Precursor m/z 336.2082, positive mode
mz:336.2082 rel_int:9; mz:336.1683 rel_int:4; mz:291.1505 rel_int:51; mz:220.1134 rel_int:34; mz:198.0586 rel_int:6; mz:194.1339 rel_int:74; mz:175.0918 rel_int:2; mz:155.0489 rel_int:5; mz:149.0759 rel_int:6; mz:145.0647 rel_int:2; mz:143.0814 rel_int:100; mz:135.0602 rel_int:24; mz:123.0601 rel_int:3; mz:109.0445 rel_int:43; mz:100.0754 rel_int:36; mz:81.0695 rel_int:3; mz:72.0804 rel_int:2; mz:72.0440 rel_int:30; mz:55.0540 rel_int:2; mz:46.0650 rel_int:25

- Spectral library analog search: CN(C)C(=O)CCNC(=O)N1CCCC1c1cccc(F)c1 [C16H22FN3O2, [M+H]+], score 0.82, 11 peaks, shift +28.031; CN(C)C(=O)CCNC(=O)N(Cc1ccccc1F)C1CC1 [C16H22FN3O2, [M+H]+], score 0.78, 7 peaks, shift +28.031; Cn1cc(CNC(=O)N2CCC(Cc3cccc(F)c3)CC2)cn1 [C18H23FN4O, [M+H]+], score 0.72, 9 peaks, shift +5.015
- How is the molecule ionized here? [M+H]+
- Determine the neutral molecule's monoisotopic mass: 335.2009
- What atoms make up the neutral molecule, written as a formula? C18H26FN3O2
- Main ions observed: 291.1505 C16H20FN2O2+, 220.1134 C13H15FNO+, 194.1339 C12H17FN+, 143.0814 C6H11N2O2+, 109.0445 C7H6F+, 100.0754 C5H10NO+, 72.0440 C3H6NO+, 46.0650 C2H8N+
- Fingerprint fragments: 109.0445 = fluorobenzyl
- Best-matching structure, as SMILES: CN(C)C(=O)CCNC(=O)N1CCC(Cc2cccc(F)c2)CC1
- Instrument: Orbitrap ID-X
- Collision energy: stepped or merged NCE 20/30/60
